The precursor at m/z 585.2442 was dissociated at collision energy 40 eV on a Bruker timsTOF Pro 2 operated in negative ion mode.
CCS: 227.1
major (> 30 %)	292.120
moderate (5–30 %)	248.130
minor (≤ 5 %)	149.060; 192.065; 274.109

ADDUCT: [2M-H]-
FORMULA: C15H19NO5
PRECURSOR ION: C30H37N2O10-
FRAGMENTS: 292.120 C15H18NO5-, 248.130 C14H18NO3-
RDBE: 7
GROUPS: carboxylic acid; amide; benzene ring
SMILES: CC(CNC(=O)c1ccc2c(c1)OCCCO2)CC(=O)O
NAME: 4-[(3,4-dihydro-2H-1,5-benzodioxepin-7-yl)formamido]-3-methylbutanoic acid
